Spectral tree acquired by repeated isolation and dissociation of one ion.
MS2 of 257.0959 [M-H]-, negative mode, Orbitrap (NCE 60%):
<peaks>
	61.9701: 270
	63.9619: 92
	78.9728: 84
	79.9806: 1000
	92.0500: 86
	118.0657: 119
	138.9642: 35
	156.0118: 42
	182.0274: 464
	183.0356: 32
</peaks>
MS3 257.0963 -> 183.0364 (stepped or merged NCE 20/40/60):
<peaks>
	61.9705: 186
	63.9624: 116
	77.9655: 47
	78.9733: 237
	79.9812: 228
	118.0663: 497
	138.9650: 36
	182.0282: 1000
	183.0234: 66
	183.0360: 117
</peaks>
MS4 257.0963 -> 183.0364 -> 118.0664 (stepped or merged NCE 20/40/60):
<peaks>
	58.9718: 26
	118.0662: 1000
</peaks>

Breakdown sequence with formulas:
C11H17N2O3S- -(C3H8NO)-> C8H9NO2S- -(HO2S)-> C8H8N-
From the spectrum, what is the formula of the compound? C11H18N2O3S. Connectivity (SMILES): CC(O)CNC(C)c1cccc(S(N)(=O)=O)c1.
